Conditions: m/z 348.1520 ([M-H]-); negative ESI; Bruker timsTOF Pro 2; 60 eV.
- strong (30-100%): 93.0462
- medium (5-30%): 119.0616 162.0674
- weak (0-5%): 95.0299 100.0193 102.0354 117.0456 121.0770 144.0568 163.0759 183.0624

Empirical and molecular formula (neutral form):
C21H20FN3O
Assigned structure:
c1cc(F)ccc1C(NC(=O)C1CCCc2[nH]cnc21)c1ccccc1
What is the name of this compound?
N-[(4-fluorophenyl)(phenyl)methyl]-4,5,6,7-tetrahydro-1H-1,3-benzodiazole-4-carboxamide
